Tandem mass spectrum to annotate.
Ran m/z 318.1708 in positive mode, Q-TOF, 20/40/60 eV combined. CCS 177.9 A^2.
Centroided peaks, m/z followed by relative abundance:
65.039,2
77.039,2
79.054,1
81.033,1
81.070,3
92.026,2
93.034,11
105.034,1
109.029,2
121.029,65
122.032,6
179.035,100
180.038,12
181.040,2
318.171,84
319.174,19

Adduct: [M+H]+
Formula: C18H23NO4
Smiles: CC=CCC1CCCN(C(=O)c2ccc(OCC(=O)O)cc2)C1
Name: 2-{4-[3-(but-2-en-1-yl)piperidine-1-carbonyl]phenoxy}acetic acid
